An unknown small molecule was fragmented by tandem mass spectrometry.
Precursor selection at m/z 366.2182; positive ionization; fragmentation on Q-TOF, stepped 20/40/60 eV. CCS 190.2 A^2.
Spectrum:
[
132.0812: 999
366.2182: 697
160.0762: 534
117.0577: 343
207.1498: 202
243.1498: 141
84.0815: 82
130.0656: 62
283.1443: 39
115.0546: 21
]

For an [M+H]+ ion, the uncharged species has mass 366.2182 - 1.0073 = 365.2109 Da.
Mass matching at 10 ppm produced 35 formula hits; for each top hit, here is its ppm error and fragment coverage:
C19H28FN3O3 -1.5 ppm, 95%
C22H27N3O2 +1.6 ppm, 95%
C20H32NO3P -2.9 ppm, 81%
C15H24FN9O +5.9 ppm, 95%
C19H31N3O2S -7.6 ppm, 95%
Fragment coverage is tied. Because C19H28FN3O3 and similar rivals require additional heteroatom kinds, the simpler C22H27N3O2 is chosen (+1.6 ppm; RDBE 11).
Key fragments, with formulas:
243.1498 C15H19N2O+, loss of C7H9NO
207.1498 C12H19N2O+, loss of C10H9NO
160.0762 C10H10NO+, loss of C12H18N2O
132.0812 C9H10N+, loss of C13H18N2O2
130.0656 C9H8N+, loss of C13H20N2O2
117.0577 C8H7N+, loss of C14H21N2O2
84.0815 C5H10N+, loss of C17H18N2O2; tetrahydropyridinium (piperidine type)
Substructure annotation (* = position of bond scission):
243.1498 *C1CCN(C(=O)C2CCCc3cccnc32)CC1
207.1498 *N1CCC(Nc2cccc(OC)c2)CC1
160.0762 *C(=O)C1CCCc2cccnc21
132.0812 *C1CCCc2cccnc21
Formula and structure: C22H27N3O2; COc1cccc(NC2CCN(C(=O)C3CCCc4cccnc43)CC2)c1
